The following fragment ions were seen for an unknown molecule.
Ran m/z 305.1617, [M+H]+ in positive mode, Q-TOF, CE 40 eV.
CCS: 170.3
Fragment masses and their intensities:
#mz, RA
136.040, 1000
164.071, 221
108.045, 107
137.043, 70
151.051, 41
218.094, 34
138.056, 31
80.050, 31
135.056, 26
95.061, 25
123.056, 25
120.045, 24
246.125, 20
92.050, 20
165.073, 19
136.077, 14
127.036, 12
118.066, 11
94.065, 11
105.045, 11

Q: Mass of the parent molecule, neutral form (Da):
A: 304.1535
Q: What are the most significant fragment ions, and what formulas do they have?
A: 218.094 C11H12N3O2+, 151.051 C7H7N2O2+, 108.045 C6H6NO+
Q: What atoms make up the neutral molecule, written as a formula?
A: C15H20N4O3
Q: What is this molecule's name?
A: N-{2-[5-(2-ethoxy-6-methylpyridin-3-yl)-1,2,4-oxadiazol-3-yl]propan-2-yl}acetamide
Q: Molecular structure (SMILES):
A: CCOc1nc(C)ccc1-c1nc(C(C)(C)NC(C)=O)no1
